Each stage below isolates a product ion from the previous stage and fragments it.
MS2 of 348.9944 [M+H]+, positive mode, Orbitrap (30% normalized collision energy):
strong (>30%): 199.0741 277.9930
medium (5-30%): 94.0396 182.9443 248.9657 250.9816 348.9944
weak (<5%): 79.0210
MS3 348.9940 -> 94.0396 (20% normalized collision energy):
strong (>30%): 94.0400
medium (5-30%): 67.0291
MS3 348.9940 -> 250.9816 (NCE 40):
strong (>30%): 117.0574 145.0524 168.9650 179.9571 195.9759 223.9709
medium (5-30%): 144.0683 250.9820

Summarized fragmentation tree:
C13H10BrN4O3+ -(C9H6BrNO3)-> C4H4N3+
C13H10BrN4O3+ -(C3H2N2O2)-> C10H8BrN2O+
Question: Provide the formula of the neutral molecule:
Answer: C13H9BrN4O3
Question: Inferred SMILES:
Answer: O=C1CN(N=Cc2ncc(-c3ccc(Br)cc3)o2)C(=O)N1
Question: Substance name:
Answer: Azumolene
